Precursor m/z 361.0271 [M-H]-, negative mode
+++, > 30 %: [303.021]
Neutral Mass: 362.0339
Formula: C13H15ClN2O6S
Name: 2-{2-chloro-4-[(3-methyl-5-oxopiperazin-1-yl)sulfonyl]phenoxy}acetic acid
Smiles: CC1CN(S(=O)(=O)c2ccc(OCC(=O)O)c(Cl)c2)CC(=O)N1
Instrument: Bruker timsTOF Pro 2
Collision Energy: 20 eV
Ccs: 168.5
